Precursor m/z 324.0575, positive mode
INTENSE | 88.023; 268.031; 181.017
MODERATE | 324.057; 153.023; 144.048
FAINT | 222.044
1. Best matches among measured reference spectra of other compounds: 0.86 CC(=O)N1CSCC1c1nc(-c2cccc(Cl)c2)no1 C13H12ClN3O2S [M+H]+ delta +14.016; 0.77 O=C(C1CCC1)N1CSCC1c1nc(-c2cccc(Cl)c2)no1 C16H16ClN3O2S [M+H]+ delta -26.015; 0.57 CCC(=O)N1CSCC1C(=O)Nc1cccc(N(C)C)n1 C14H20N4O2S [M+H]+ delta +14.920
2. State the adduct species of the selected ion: [M+H]+
3. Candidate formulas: C17H7F2N3O2 (-1.3 ppm), C14H14ClN3O2S (+2.2 ppm), C12H7F6N3O (+2.8 ppm), C19H11ClFNO (-3.4 ppm), C7H10F5N5O2S (+8.3 ppm); 87 CHNOPSFCl formulas within 10 ppm
4. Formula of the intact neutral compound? C14H14ClN3O2S
5. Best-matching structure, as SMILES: CCC(=O)N1CSCC1c1nc(-c2cccc(Cl)c2)no1
6. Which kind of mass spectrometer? Bruker timsTOF Pro 2
7. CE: 20 eV
8. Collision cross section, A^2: 172.2
